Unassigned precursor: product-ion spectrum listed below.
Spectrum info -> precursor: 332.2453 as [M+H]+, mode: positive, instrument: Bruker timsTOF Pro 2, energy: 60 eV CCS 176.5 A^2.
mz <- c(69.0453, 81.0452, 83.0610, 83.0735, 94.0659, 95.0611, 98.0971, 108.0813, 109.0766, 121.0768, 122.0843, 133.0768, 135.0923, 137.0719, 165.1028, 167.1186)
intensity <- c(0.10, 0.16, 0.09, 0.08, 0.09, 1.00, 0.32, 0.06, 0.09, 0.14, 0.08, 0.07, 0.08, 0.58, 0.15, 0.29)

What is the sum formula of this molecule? C18H29N5O
Give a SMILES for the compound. CC(C)C(Cn1cccn1)NCC1CCCOC1c1ccnn1C
Compound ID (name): [3-methyl-1-(1H-pyrazol-1-yl)butan-2-yl]({[(2R,3S)-2-(1-methyl-1H-pyrazol-5-yl)oxan-3-yl]methyl})amine
